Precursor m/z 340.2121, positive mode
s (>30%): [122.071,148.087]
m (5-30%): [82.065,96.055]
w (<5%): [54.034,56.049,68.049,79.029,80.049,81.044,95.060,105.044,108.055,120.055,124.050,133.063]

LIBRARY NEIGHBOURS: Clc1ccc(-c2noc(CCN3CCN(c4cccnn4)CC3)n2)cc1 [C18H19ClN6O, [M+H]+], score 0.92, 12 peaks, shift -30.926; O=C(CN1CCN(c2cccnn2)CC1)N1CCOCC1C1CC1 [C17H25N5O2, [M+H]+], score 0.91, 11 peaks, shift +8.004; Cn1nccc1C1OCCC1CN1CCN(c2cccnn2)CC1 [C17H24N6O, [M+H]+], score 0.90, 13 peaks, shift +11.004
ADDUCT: [M+H]+
CANDIDATE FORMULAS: C19H33NS2 (-1.8 ppm), C19H25N5O (-3.2 ppm), C13H30ClN5O3 (+3.3 ppm), C11H27ClFN9 (-4.1 ppm), C19H30FNOS (+4.7 ppm); 11 CHNOPSFCl formulas within 5 ppm
FORMULA: C19H25N5O
FRAGMENTS: 148.087 C8H10N3+, 122.071 C6H8N3+, 120.055 C6H6N3+, 96.055 C4H6N3+, 82.065 C5H8N+
RDBE: 10
SMILES: Cc1cc(C)c(NC(=O)CN2CCN(c3cccnn3)CC2)c(C)c1
INSTRUMENT: Orbitrap ID-X
COLLISION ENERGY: NCE 60%
